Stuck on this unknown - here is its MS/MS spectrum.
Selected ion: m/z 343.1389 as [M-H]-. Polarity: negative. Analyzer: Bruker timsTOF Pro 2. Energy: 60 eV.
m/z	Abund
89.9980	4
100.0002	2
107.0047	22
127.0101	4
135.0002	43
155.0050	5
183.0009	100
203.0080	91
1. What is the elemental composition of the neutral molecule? C15H19F3N4O2
2. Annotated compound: 7-methyl-N-[2-oxo-5-(trifluoromethyl)-1,2-dihydropyridin-3-yl]-1,7-diazaspiro[3.5]nonane-1-carboxamide
3. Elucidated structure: CN1CCC2(CC1)CCN2C(=O)Nc1cc(C(F)(F)F)c[nH]c1=O
